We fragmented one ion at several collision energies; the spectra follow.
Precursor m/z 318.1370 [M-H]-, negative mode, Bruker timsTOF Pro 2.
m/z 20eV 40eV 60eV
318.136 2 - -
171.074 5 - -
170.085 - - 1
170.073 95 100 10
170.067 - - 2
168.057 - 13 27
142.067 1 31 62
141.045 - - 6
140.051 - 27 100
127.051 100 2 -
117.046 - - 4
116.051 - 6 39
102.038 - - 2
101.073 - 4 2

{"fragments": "170.073 C10H8N3-, 168.057 C10H6N3-, 142.067 C10H8N-, 127.051 C5H7N2O2-", "formula": "C15H18FN5O2", "smiles": "CC(=O)NCCNC(=O)Nc1ccnn1Cc1ccccc1F"}
